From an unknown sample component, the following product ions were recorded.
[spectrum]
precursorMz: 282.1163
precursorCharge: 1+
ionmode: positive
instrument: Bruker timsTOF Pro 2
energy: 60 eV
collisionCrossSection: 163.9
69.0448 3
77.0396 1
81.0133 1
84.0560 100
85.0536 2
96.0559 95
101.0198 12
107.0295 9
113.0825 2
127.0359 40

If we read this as [M+H]+, the neutral should be 282.1163 - 1.0073 = 281.1090 Da.
19 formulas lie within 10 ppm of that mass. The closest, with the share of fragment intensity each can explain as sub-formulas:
C12H13F2N5O +0.7 ppm, 100%
C7H19N7OS2 -0.8 ppm, 96%
C9H14F3N5O2 -3.3 ppm, 97%
C10H18F2N3O2P -5.1 ppm, 97%
C7H16FN7O2S +7.1 ppm, 97%
Looks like C12H13F2N5O is the answer: fragments fit, +0.7 ppm, RDBE 8.
Fragment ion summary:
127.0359 C7H5F2+, loss of C5H9N5O
107.0295 C7H4F+, loss of C5H10FN5O
96.0559 C4H6N3+, loss of C8H8F2N2O
84.0560 C3H6N3+, loss of C9H8F2N2O
69.0448 C3H5N2+, loss of C9H9F2N3O
Candidate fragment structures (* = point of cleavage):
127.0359 *Cc1cc(F)cc(F)c1
96.0559 *Cc1ncnn1C
84.0560 *c1ncnn1C
Final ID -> Cn1ncnc1CNC(=O)NCc1cc(F)cc(F)c1 | C12H13F2N5O
